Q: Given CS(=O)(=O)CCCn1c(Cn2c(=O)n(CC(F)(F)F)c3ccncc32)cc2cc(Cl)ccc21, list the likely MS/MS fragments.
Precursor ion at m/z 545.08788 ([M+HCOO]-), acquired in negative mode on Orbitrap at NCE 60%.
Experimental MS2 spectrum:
44.99778 = 100.0%, 63.96192 = 4.6%, 78.98547 = 10.0%, 134.03542 = 3.8%, 196.03207 = 7.5%
